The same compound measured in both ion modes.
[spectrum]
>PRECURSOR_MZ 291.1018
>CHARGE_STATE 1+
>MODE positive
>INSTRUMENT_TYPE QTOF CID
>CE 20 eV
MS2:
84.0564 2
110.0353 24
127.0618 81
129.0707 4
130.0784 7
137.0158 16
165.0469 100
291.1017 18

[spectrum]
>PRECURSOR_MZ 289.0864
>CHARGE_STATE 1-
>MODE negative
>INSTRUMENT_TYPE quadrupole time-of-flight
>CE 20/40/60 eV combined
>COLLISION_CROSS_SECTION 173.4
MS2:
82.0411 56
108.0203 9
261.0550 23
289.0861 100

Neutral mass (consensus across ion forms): 290.0945 from 291.1018 as [M+H]+, 290.0937 from 289.0864 as [M-H]-
- Neutral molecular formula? C14H15ClN4O
- Assign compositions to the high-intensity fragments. from the [M+H]+ precursor, 165.0469 C10H10Cl+, 137.0158 C8H6Cl+, 130.0784 C10H10+, 127.0618 C4H7N4O+, 110.0353 C4H4N3O+
- Structure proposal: O=C(Nc1cn[nH]c1)NC1(c2ccc(Cl)cc2)CCC1
